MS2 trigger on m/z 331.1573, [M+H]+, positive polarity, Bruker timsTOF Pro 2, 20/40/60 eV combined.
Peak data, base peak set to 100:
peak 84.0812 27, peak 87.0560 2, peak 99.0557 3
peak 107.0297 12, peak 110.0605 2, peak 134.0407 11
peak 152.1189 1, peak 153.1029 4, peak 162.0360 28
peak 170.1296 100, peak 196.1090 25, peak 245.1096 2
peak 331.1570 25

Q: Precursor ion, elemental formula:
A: C17H20FN4O2+
Q: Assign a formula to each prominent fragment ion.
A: 170.1296 C8H16N3O+, 162.0360 C9H5FNO+, 84.0812 C5H10N+
Q: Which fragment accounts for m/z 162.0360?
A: C9H5FNO+
Q: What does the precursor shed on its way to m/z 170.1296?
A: C9H4FNO
Q: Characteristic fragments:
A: 84.0812 = tetrahydropyridinium (piperidine type)
Q: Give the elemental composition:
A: C17H19FN4O2
Q: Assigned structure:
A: [nH]1c(C(=O)N2CCCC(N3CCNC3=O)C2)cc2c(F)cccc12
